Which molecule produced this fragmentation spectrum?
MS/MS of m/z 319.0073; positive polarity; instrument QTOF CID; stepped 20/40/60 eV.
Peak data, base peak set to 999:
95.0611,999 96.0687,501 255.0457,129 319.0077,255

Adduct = [M+H]+
Neutral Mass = 317.9997
Formula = C12H12Cl2N2O2S
Groups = benzene ring; pyrazole; aryl chloride
Smiles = Cn1nccc1CS(=O)(=O)Cc1c(Cl)cccc1Cl
